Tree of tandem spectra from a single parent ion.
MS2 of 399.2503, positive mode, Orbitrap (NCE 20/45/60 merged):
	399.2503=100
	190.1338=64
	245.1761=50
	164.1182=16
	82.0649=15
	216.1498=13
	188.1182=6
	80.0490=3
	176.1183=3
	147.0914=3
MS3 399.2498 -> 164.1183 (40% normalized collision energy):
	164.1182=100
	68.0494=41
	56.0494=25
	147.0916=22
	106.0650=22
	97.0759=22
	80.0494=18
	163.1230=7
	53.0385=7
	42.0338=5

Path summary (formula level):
C21H31N6O2+ -(C12H17N3O2)-> C9H14N3+
{"adduct": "[M+H]+", "formula": "C21H30N6O2", "smiles": "Cc1nc(C2CC2)nc(N2CCN(Cc3nnc(C4CCOCC4)o3)CC2)c1C"}
